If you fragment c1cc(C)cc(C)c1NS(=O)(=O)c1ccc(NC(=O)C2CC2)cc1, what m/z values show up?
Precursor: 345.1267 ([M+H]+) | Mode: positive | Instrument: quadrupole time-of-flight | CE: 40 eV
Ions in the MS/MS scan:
big peaks, 30-100%: m/z 121.0889 [C8H11N+], 120.0805 [C8H10N+]
mid-size peaks, 5-30%: m/z 106.0658 [C7H8N+], 165.0913, 187.0513, 92.0494 [C6H6N+], 181.1019
small peaks, 0-5%: m/z 111.1055, 161.0842 [C10H11NO+], 182.1057, 161.0581, 77.0380 [C6H5+], 133.0869, 79.0545 [C6H7+], 140.0163 [C6H6NOS+], 93.0591, 108.0812 [C7H10N+], 130.0649 [C9H8N+]
Collision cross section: 265.5
